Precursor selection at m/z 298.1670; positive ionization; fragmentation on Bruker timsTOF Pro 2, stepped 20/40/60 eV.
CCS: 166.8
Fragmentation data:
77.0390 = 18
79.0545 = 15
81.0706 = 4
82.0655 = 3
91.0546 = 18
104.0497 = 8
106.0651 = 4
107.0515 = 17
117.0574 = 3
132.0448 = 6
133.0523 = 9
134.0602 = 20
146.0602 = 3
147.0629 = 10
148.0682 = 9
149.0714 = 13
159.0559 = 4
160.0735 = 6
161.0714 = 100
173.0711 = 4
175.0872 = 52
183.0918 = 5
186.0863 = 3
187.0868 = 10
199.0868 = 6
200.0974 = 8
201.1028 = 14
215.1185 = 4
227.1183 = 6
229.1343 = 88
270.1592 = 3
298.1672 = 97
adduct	[M+H]+
precursor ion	C16H20N5O+
fragments	229.1343 C14H17N2O+; 175.0872 C10H11N2O+; 161.0714 C9H9N2O+; 134.0602 C8H8NO+; 77.0390 C6H5+
formula	C16H19N5O
groups	benzene ring; piperidine
smiles	Cc1ccc2oc(N3CCC(Cn4ccnn4)CC3)nc2c1
